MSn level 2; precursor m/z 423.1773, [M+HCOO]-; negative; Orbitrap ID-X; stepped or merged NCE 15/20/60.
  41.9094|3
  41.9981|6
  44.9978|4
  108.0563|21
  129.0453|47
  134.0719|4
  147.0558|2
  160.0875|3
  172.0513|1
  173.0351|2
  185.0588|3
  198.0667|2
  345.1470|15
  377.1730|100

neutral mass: 378.1804
formula: C20H22N6O2
precursor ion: C21H23N6O4-
fragments: 377.1730 C20H21N6O2-, 345.1470 C19H17N6O-, 129.0453 C8H5N2-, 108.0563 C5H6N3-, 41.9981 CNO-
neutral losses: CH2O2 (formic acid from the adduct) to 377.1730
diagnostic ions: 41.9981 = cyanate
rdbe: 13
smiles: c12ccncc1ncc(C(=O)NCC1CC(OC)CN1c1cc(C)ncn1)c2
